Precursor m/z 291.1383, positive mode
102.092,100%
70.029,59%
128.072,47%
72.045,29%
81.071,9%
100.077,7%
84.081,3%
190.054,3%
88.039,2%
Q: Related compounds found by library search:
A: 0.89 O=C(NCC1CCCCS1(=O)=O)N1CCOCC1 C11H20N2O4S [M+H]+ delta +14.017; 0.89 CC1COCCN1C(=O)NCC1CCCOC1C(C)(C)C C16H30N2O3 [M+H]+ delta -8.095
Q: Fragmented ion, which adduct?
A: [M+H]+
Q: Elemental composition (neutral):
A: C12H22N2O4S
Q: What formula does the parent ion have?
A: C12H23N2O4S+
Q: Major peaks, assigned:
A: 128.072 C6H10NO2+; 102.092 C5H12NO+; 81.071 C6H9+; 72.045 C3H6NO+; 70.029 C3H4NO+
Q: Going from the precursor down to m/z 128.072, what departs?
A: C6H13NO2S
Q: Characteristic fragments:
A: 100.077 = methylene-morpholinium
Q: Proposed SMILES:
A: CC1COCCN1C(=O)NCC1CCCCS1(=O)=O
Q: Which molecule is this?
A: (3R)-N-[(1,1-dioxo-1lambda6-thian-2-yl)methyl]-3-methylmorpholine-4-carboxamide
Q: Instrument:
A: Bruker timsTOF Pro 2
Q: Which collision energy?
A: 40 eV
